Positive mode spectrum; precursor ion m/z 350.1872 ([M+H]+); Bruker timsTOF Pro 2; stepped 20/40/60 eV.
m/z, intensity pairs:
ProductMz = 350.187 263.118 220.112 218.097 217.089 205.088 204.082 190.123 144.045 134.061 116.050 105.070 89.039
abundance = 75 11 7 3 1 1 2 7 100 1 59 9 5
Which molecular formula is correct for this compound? C21H23N3O2. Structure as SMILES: O=C(NCc1ccccc1CN1CCC(O)C1)c1cccc2[nH]ccc12. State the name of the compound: N-({2-[(3-hydroxypyrrolidin-1-yl)methyl]phenyl}methyl)-1H-indole-4-carboxamide.
